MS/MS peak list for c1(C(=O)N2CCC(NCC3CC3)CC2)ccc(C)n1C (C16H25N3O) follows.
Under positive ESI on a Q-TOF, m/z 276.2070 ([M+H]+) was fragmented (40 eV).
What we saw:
94.065 / 7
122.060 / 100
134.097 / 2
146.096 / 4
CCS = 167.3
